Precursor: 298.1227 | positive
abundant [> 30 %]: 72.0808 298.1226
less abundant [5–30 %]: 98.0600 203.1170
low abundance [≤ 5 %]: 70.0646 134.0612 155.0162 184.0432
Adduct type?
[M+H]+
Formula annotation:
C13H19N3O3S
Interpreted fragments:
203.1170 C12H15N2O+; 184.0432 C8H10NO2S+; 134.0612 C8H8NO+; 98.0600 C5H8NO+; 72.0808 C4H10N+
Which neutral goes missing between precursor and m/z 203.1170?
CH5NO2S
Contained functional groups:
sulfonamide, urea, benzene ring, pyrrolidine
2D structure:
CNS(=O)(=O)c1cccc(CNC(=O)N2CCCC2)c1
Instrument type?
Bruker timsTOF Pro 2
Energy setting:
20 eV
Collision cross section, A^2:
169.9
